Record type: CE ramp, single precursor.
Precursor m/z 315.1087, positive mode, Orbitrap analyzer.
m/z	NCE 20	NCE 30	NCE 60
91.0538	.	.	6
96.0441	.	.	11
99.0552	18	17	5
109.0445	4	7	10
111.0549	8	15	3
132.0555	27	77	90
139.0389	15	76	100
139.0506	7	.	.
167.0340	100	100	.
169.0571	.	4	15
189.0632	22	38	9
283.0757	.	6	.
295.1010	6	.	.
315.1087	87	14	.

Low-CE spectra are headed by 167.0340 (C8H7O4+); high-CE spectra are headed by 139.0389 (C7H7O3+).
{"adduct": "[M+H]+", "fragments": "167.0340 C8H7O4+; 139.0389 C7H7O3+; 132.0555 C7H6N3+", "formula": "C15H14N4O4", "smiles": "c1(C)cc(=O)c(OCC(=O)NCc2nnc3ccccn23)co1"}
